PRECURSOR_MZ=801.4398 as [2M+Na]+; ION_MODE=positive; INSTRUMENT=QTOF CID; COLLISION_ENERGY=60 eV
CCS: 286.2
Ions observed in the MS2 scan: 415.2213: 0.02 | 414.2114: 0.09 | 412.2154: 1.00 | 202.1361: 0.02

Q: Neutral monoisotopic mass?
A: 389.2249
Q: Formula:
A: C20H31N5OS
Q: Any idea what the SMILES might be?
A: CCn1cc(C2CCN(C(=O)NCCc3csc(C(C)(C)C)n3)CC2)cn1
